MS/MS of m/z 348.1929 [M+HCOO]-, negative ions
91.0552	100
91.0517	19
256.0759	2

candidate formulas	C17H25N3O2 (+0.1 ppm), C12H26ClN7 (+2.9 ppm), C15H30NO3P (-5.4 ppm), C16H30ClNO2 (-6.0 ppm), C15H24F3N3 (+8.1 ppm); 10 CHNOPSFCl formulas within 10 ppm
formula	C17H25N3O2
groups	amide; urea; benzene ring
smiles	C(=O)(NCCNC(=O)Cc1ccccc1)NC1CCCC1C
instrument	Bruker timsTOF Pro 2
collision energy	60 eV
ccs	200.3
